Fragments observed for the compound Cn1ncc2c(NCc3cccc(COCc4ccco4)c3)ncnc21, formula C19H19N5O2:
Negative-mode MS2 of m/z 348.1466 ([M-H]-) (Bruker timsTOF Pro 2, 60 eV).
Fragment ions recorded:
67.019 6 (C4H3O-)
90.009 10
119.036 7 (C5H3N4-)
131.023 29
133.051 6 (C6H5N4-)
146.047 100 (C6H4N5-)
148.062 9 (C6H6N5-)
266.104 6 (C14H12N5O-)
Ion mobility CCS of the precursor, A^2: 183.7
